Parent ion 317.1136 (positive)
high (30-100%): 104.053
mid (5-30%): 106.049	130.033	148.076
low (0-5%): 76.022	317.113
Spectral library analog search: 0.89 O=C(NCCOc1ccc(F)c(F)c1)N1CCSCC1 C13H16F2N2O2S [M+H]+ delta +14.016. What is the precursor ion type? [M+H]+. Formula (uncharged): C14H18F2N2O2S. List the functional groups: urea, thioether, benzene ring. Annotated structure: O=C(NCCc1ccccc1OC(F)F)N1CCSCC1. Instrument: Bruker timsTOF Pro 2. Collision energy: 20 eV. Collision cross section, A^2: 166.6.
